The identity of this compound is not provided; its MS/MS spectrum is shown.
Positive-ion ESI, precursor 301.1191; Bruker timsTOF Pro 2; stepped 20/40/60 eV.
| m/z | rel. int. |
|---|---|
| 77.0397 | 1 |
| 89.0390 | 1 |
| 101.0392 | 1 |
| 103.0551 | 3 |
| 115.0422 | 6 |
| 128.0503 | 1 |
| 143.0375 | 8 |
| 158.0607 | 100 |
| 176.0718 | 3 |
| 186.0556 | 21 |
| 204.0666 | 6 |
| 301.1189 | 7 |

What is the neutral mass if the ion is [M+H]+? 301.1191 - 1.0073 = 300.1118 Da.
Got 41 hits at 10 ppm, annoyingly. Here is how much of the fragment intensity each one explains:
C16H16N2O4 +2.7 ppm, 100%
C14H13FN6O -5.5 ppm, 94%
C10H17N6O3P +6.2 ppm, 100%
C9H13FN8O3 +7.9 ppm, 100%
Candidate C16H16N2O4 preferred (+2.7 ppm, RDBE 10); candidates such as C10H17N6O3P achieve the same coverage only with more heteroatom kinds.
So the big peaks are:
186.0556 C11H8NO2+, loss of C5H9NO2
158.0607 C10H8NO+, loss of C6H9NO3
143.0375 C9H5NO+, loss of C7H12NO3
115.0422 C8H5N+, loss of C8H12NO4
The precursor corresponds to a C16H16N2O4 species with structure n1c(C(=O)N(CC(=O)O)C2CC2)ccc2cc(OC)ccc12.
